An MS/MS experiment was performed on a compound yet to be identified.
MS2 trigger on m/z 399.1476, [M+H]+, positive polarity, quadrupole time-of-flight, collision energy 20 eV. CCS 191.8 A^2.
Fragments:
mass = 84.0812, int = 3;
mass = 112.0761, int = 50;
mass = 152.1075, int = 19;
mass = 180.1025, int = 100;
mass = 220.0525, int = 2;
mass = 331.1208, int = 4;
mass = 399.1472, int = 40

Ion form [M+H]+; neutral M computed as 399.1476 - 1.0073 = 398.1403.
Of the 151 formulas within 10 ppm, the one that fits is C22H23ClN2O3 (+1.5 ppm, RDBE 12).
Reading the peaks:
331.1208 C18H20ClN2O2+, loss of C4H4O
180.1025 C10H14NO2+, loss of C12H10ClNO
152.1075 C9H14NO+, loss of C13H10ClNO2
112.0761 C6H10NO+, loss of C16H14ClNO2
Which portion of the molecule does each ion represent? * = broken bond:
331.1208 *N1CCC(C(=O)Nc2ccccc2Oc2ccccc2Cl)CC1
180.1025 *C(=O)C1CCN(C(=O)C2CC2)CC1
152.1075 *C1CCN(C(=O)C2CC2)CC1
Final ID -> O=C(Nc1ccccc1Oc1ccccc1Cl)C1CCN(C(=O)C2CC2)CC1 | C22H23ClN2O3
